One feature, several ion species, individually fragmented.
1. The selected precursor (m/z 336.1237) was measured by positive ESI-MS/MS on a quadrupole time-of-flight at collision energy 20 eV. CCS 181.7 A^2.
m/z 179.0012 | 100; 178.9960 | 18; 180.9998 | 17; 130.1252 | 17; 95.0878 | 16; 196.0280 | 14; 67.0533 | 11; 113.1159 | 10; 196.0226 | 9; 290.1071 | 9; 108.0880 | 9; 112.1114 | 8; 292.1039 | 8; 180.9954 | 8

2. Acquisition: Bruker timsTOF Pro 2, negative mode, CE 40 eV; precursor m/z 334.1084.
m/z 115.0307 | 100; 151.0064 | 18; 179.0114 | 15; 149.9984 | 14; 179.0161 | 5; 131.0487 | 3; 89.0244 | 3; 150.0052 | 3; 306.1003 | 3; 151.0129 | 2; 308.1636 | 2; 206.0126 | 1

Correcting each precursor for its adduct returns 335.1164 from 336.1237 as [M+H]+, 335.1157 from 334.1084 as [M-H]-.
{"formula": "C15H18ClN5O2", "fragments": "from the [M-H]- precursor, 179.0114 C7H4ClN4-", "name": "2-chloro-N-[(5,5-dimethyloxolan-2-yl)methyl]-4-(1H-1,2,3,4-tetrazol-1-yl)benzamide", "smiles": "CC1(C)CCC(CNC(=O)c2ccc(-n3cnnn3)cc2Cl)O1"}
